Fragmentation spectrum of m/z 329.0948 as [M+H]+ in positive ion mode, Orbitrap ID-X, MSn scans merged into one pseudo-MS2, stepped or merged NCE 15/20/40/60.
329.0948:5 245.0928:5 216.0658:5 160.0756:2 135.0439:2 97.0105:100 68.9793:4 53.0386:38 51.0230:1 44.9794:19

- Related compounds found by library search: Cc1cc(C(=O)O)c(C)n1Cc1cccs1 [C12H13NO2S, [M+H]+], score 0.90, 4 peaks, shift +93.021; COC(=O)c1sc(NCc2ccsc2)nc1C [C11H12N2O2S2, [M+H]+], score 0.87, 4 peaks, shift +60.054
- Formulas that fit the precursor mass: C11H19Cl2FN4O2 (+1.9 ppm), C17H16N2O3S (-2.0 ppm), C10H18F5O4P (+3.8 ppm); 43 CHNOPSFCl formulas within 5 ppm
- what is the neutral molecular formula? C17H16N2O3S
- Can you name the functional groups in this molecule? amide; methoxy; benzene ring; thiophene
- Suggested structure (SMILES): c1cc(-c2cc(CC(=O)NCc3cccs3)no2)ccc1OC
